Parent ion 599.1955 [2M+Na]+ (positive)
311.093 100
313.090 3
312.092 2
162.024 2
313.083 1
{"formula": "C14H16N4OS", "smiles": "C=CCn1c(C)nnc1SCc1cccc(C(N)=O)c1", "name": "3-({[5-methyl-4-(prop-2-en-1-yl)-4H-1,2,4-triazol-3-yl]sulfanyl}methyl)benzamide", "instrument": "Bruker timsTOF Pro 2", "collision_energy": "20/40/60 eV combined", "ccs": "232.5"}
